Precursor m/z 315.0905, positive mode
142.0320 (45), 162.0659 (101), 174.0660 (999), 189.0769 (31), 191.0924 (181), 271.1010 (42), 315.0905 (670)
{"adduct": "[M+H]+", "neutral_mass": "314.0837", "formula": "C15H14N4O2S", "fragments": "271.1010 C14H15N4S+; 191.0924 C9H11N4O+; 174.0660 C9H8N3O+; 162.0659 C8H8N3O+; 142.0320 C6H8NOS+", "smiles": "c1c[nH]n2c(=O)c3c(nc12)CCN(C(=O)Cc1cccs1)C3", "instrument": "Orbitrap ID-X", "collision_energy": "20% (normalized)"}
